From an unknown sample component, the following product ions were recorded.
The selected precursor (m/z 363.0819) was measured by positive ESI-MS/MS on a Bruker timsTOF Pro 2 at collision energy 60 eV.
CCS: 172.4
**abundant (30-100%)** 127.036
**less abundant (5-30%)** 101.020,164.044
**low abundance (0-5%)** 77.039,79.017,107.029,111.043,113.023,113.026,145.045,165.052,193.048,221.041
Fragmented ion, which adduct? [M+NH4]+. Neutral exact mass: 345.0482. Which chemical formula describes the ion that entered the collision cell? C14H17F2N2O5S+. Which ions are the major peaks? 127.036 C7H5F2+, 107.029 C7H4F+. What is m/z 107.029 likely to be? C7H4F+. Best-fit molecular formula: C14H13F2NO5S. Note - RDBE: 8. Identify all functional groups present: ester, methoxy, sulfonamide, benzene ring, furan, aryl fluoride. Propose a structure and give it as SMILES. O=S(=O)(c1ccc(C(=O)OC)o1)N(C)Cc1ccc(F)c(F)c1.
